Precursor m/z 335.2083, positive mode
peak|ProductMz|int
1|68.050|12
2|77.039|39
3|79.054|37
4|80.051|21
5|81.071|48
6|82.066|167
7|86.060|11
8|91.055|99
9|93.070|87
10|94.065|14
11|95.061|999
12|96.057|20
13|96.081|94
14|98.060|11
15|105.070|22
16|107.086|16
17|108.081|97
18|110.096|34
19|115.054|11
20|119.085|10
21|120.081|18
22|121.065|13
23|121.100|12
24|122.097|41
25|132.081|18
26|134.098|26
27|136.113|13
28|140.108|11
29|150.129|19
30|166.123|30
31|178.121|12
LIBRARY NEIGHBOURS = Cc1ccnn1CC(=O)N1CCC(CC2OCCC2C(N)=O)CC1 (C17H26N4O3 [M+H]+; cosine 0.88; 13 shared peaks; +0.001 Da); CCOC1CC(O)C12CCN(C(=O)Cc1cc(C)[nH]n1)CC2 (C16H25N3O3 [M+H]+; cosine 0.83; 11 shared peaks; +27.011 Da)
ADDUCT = [M+H]+
CANDIDATE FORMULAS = C17H26N4O3 (+1.6 ppm), C11H27N8O2P (+4.7 ppm), C16H30O7 (+5.6 ppm); 21 CHNOPSFCl formulas within 10 ppm
FORMULA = C17H26N4O3
PRECURSOR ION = C17H27N4O3+
FRAGMENTS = 95.061 C5H7N2+; 91.055 C7H7+; 82.066 C5H8N+
SMILES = Cc1cnn(CC(=O)N2CCC(CC3OCCC3C(N)=O)CC2)c1
INSTRUMENT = Bruker timsTOF Pro 2
COLLISION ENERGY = 60 eV
CCS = 174.9
